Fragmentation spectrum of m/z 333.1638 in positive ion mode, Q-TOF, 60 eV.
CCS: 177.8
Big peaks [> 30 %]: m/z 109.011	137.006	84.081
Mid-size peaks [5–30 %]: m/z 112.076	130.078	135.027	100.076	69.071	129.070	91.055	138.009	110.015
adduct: [M+H]+
formula: C18H24N2O2S
smiles: CC(C)=CCSc1ccccc1C(=O)N1CCCC(C(N)=O)C1
